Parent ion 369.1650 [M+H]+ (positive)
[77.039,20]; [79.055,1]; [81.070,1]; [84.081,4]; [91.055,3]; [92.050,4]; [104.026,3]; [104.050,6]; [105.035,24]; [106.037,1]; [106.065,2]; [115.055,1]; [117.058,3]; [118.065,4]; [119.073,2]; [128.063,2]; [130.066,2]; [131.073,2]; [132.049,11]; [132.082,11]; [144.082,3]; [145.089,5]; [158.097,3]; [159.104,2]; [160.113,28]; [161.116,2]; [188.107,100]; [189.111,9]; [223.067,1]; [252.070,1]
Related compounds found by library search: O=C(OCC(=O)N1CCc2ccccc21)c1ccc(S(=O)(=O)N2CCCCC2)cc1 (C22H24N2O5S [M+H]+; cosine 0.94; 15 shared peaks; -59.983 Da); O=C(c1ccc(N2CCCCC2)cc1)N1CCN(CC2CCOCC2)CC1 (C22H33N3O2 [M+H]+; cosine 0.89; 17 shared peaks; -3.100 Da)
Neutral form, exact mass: 368.1570
Which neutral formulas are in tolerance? C18H23ClF2N4 (-0.6 ppm), C18H22F6O (+0.6 ppm), C18H25FN2O3S (+2.0 ppm), C19H26FO4P (+6.7 ppm), C13H23F3N6OS (-7.9 ppm); 82 CHNOPSFCl formulas within 10 ppm
What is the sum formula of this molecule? C18H25FN2O3S
Precursor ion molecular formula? C18H26FN2O3S+
Product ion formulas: 188.107 C12H14NO+, 145.089 C10H11N+, 132.082 C6H11FNO+, 132.049 C5H10NOS+, 104.050 C4H7FNO+
List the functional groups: amide, sulfonamide, benzene ring, piperidine
Connectivity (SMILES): O=C(NC1CCCCC1F)c1ccc(S(=O)(=O)N2CCCCC2)cc1
Which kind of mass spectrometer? Bruker timsTOF Pro 2
Which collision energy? 60 eV
Collision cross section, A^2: 193.8
